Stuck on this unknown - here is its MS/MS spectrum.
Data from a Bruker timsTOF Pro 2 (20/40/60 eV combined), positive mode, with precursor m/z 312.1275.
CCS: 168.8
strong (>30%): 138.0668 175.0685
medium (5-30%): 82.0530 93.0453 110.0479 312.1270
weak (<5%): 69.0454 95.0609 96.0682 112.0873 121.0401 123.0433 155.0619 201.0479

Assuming [M+H]+, what neutral mass results? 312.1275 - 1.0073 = 311.1202 Da.
33 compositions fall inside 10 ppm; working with C13H15F2N5O2 (+2.7 ppm; RDBE 8).
Observed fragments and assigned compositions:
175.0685 C7H9F2N2O+, loss of C6H7N3O
121.0401 C6H5N2O+, loss of C7H11F2N3O
95.0609 C5H7N2+, loss of C8H9F2N3O2
93.0453 C5H5N2+, loss of C8H11F2N3O2
82.0530 C4H6N2+, loss of C9H10F2N3O2
Here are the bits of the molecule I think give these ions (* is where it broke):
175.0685 *Nc1cccc(OCC(F)F)n1
95.0609 *c1c(C)n[nH]c1C
93.0453 *c1c(C)n[nH]c1C
Assigned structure Cc1n[nH]c(C)c1NC(=O)Nc1cccc(OCC(F)F)n1; molecular formula C13H15F2N5O2.
